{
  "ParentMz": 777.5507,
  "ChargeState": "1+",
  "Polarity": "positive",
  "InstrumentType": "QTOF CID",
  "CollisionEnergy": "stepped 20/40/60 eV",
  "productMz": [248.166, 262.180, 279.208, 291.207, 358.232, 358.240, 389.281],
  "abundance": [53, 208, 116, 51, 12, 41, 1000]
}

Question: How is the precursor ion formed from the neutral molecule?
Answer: [2M+H]+
Question: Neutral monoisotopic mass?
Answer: 388.2726
Question: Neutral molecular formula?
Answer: C23H36N2O3
Question: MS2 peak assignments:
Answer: 389.281 C23H37N2O3+, 279.208 C16H27N2O2+, 262.180 C16H24NO2+
Question: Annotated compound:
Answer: 2-(3-tert-butylphenoxy)-1-{7-methyl-3-oxa-7,10-diazaspiro[5.6]dodecan-10-yl}propan-1-one
Question: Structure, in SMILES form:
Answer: CC(Oc1cccc(C(C)(C)C)c1)C(=O)N1CCN(C)C2(CCOCC2)CC1
